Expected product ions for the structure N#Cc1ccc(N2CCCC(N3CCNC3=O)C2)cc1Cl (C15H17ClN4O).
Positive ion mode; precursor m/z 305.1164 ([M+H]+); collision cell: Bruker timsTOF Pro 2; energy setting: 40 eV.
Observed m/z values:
99.056:26[C4H7N2O+] 135.996:44[C7H3ClN+] 142.053:22[C9H6N2+] 155.061:62[C10H7N2+] 156.069:81[C10H8N2+] 163.007:340[C8H4ClN2+] 164.005:64 165.022:199[C8H6ClN2+] 177.022:150[C9H6ClN2+] 183.093:92[C12H11N2+] 184.100:147[C12H12N2+] 189.022:39[C10H6ClN2+] 191.038:323[C10H8ClN2+] 204.045:25 217.054:56[C12H10ClN2+] 219.069:999[C12H12ClN2+]
